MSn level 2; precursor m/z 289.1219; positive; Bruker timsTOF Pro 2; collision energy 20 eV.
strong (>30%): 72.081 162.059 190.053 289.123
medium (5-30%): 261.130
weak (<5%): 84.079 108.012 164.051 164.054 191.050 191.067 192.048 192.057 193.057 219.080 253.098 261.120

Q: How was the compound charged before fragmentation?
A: [M+H-H2O]+
Q: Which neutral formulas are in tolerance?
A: C12H22N2O5S (+0.8 ppm), C7H17F3N6O4 (-3.8 ppm), C10H19FN6O2S (-7.3 ppm), C12H19FN2O6 (+8.1 ppm), C10H16F6N4 (-8.9 ppm); 42 CHNOPSFCl formulas within 10 ppm
Q: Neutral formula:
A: C12H22N2O5S
Q: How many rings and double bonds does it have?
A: 3
Q: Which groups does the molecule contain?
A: carboxylic acid; amide; sulfonamide; piperidine
Q: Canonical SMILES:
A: CC(C)N(CC(=O)O)C(=O)C1CCN(S(C)(=O)=O)CC1
Q: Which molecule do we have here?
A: 2-[1-(1-methanesulfonylpiperidin-4-yl)-N-(propan-2-yl)formamido]acetic acid
